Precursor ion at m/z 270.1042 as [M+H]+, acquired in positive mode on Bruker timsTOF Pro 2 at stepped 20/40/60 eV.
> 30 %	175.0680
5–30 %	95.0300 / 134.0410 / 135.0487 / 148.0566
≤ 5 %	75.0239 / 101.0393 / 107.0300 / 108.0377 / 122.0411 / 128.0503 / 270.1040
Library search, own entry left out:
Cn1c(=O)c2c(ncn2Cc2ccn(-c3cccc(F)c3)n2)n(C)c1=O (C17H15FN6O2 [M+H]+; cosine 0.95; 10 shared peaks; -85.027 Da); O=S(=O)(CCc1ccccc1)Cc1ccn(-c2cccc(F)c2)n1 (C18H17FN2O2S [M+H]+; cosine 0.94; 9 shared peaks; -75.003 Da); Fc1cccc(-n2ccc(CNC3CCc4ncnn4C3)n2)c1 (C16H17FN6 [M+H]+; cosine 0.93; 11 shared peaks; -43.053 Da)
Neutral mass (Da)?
269.0964
Which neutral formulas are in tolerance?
C17H16ClN (-0.8 ppm), C15H12FN3O (+1.8 ppm), C8H9F2N9 (+7.5 ppm), C10H21ClNO3P (+8.0 ppm), C10H15N5O2S (+8.5 ppm); 21 CHNOPSFCl formulas within 10 ppm
Top-ranked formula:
C15H12FN3O
Output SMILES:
O=c1ccccn1Cc1ccn(-c2cccc(F)c2)n1
